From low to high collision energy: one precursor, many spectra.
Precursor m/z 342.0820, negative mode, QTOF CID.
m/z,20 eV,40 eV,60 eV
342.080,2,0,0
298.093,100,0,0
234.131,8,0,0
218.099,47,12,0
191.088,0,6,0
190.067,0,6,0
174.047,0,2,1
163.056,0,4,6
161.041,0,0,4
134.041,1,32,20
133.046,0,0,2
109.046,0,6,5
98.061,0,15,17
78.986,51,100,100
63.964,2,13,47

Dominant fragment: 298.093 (C14H17FNO3S-) at low energy, 78.986 (CH3O2S-) at high energy.
What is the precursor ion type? [M-H]-
Determine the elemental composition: C15H18FNO5S
Which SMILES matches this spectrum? CS(=O)(=O)Cc1ccc(F)cc1CNC(=O)C1(C(=O)O)CCC1
